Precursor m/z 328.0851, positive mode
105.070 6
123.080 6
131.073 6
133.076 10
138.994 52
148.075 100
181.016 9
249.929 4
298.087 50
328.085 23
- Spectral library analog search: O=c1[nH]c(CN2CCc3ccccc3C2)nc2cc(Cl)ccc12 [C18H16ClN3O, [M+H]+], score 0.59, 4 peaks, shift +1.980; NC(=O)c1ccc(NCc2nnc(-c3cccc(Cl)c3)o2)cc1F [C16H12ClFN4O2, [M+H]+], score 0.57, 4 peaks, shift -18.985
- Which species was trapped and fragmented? [M+H]+
- Formula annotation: C17H14ClN3O2
- Assign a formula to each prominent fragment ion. 138.994 C7H4ClO+; 133.076 C8H9N2+; 105.070 C8H9+
- Connectivity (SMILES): Cc1ccc(-c2nonc2NC(=O)c2cccc(Cl)c2)cc1C
- Instrument: Orbitrap ID-X
- Collision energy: NCE 20
